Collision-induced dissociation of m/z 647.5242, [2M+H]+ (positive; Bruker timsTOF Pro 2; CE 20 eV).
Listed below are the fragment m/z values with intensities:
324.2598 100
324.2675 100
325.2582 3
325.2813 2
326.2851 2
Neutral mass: 323.2573. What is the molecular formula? C18H33N3O2.
